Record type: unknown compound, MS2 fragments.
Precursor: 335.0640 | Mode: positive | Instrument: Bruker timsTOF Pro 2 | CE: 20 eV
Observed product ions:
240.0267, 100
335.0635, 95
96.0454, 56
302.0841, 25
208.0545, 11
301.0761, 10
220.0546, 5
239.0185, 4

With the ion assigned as [M+H]+, the free molecule has mass 335.0640 - 1.0073 = 334.0567.
formula_candidates=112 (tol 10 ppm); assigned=C14H14N4O2S2; error=+2.7 ppm; rdbe=10
Interpreting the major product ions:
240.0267 C9H10N3OS2+, loss of C5H5NO
208.0545 C9H10N3OS+, loss of C5H5NOS
96.0454 C5H6NO+, loss of C9H9N3OS2
These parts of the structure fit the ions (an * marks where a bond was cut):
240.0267 *Sc1nnc(Nc2ccc(OC)cc2)s1
208.0545 *c1nnc(Nc2ccc(OC)cc2)s1
96.0454 *Cc1ncc(C)o1
The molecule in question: N-(4-methoxyphenyl)-5-{[(5-methyl-1,3-oxazol-2-yl)methyl]sulfanyl}-1,3,4-thiadiazol-2-amine (C14H14N4O2S2), SMILES COc1ccc(Nc2nnc(SCc3ncc(C)o3)s2)cc1.
